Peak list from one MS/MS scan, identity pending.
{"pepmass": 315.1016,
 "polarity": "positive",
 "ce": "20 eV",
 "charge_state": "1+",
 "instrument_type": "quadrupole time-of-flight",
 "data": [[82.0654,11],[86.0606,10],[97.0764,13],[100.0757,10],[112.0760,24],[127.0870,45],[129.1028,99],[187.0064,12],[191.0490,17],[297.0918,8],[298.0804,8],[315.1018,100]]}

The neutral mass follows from [M+H]+ as 315.1016 - 1.0073 = 314.0943 Da.
62 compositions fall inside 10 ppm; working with C13H18N2O5S (+2.2 ppm; RDBE 6).
The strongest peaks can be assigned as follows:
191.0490 C6H11N2O3S+, loss of C7H8O2
187.0064 C7H7O4S+, loss of C6H12N2O
129.1028 C6H13N2O+, loss of C7H6O4S
127.0870 C6H11N2O+, loss of C7H8O4S
112.0760 C6H10NO+, loss of C7H9NO4S
100.0757 C5H10NO+, loss of C8H9NO4S
97.0764 C5H9N2+, loss of C8H10O5S
86.0606 C4H8NO+, loss of C9H11NO4S
82.0654 C5H8N+, loss of C8H11NO5S
Identity: 3-methoxy-2-({3-[(oxetan-3-yl)amino]azetidin-1-yl}sulfonyl)phenol, C13H18N2O5S, structure COc1cccc(O)c1S(=O)(=O)N1CC(NC2COC2)C1.
